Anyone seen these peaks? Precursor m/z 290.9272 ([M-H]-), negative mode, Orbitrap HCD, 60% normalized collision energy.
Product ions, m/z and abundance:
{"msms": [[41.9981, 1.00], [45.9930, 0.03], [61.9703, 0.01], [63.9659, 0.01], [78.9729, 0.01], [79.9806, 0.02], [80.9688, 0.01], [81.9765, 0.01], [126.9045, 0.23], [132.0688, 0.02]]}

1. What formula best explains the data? C7H5IN2O3
2. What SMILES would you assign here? NC(=O)c1ccc(I)c([N+](=O)[O-])c1
3. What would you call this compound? 4-Iodo-3-nitrobenzamide
